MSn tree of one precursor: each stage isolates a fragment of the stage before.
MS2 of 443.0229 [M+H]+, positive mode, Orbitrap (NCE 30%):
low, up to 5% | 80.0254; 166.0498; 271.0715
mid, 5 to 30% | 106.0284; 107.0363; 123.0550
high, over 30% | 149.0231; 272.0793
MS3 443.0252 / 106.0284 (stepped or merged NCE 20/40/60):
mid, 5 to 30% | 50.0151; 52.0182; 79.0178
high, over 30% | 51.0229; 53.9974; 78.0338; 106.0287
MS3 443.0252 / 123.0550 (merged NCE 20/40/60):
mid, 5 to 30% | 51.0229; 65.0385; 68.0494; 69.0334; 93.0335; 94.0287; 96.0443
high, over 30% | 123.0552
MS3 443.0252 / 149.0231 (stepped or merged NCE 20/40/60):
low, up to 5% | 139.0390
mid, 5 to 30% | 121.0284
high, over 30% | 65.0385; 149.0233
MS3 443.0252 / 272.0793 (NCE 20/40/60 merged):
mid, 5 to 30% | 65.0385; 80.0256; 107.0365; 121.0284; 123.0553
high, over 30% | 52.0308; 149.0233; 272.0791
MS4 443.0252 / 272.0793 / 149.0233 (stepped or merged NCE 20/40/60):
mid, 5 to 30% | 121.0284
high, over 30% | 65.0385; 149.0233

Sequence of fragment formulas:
C20H16BrN2O5+, minus C14H12BrNO4 gives C6H4NO+
C20H16BrN2O5+, minus C14H9BrO4 gives C6H7N2O+
C20H16BrN2O5+, minus C12H11BrN2O2 gives C8H5O3+
C20H16BrN2O5+, minus C6H4BrO gives C14H12N2O4+, minus C6H7N2O gives C8H5O3+
Question: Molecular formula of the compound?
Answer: C20H15BrN2O5
Question: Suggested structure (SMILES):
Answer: O=C(NN=Cc1ccc(COc2ccc(Br)cc2)o1)c1ccc2c(c1)OCO2
